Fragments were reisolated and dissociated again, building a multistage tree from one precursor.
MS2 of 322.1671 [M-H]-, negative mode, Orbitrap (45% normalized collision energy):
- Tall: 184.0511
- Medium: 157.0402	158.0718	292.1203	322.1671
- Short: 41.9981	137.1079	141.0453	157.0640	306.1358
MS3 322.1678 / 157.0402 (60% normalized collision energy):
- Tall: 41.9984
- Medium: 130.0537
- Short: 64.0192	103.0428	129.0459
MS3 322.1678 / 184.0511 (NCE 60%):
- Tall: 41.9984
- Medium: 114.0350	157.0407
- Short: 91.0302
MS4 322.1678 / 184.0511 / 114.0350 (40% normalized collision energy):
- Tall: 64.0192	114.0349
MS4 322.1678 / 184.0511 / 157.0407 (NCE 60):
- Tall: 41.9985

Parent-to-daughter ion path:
C18H20N5O-, minus C8H14N2 gives C10H6N3O-, minus CHN gives C9H5N2O-
Question: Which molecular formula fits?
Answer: C18H21N5O
Question: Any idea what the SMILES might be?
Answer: Cn1cc(C(=O)Nc2cccc(-c3cn[nH]c3)c2)c(C(C)(C)C)n1
